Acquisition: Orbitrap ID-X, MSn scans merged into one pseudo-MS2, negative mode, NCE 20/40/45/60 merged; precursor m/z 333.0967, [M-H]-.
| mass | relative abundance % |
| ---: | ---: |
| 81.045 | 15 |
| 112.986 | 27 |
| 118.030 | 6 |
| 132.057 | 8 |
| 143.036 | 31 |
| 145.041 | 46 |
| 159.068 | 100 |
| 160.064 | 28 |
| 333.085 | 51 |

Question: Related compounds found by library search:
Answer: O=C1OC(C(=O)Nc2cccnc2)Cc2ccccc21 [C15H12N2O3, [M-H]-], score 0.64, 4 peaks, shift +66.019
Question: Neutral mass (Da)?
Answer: 334.1041
Question: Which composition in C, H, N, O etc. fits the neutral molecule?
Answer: C16H13F3N4O
Question: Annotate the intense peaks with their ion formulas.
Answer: 159.068 C8H7N4-, 145.041 C8H5N2O-, 143.036 C7H3N4-
Question: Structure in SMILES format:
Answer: c12cc(C(=O)Nc3ccccc3C(F)(F)F)nn1c(C)cc(C)n2
